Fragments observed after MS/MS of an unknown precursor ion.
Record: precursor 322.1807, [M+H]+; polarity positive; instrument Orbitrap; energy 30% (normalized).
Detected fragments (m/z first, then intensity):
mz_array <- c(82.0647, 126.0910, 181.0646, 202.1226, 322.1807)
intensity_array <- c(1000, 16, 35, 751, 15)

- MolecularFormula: C21H23NO2
- Structure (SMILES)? O=C(CC1CCCC(CC(=O)c2ccccc2)N1)c1ccccc1
- Structure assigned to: 2-(6-phenacylpiperidin-2-yl)-1-phenylethanone
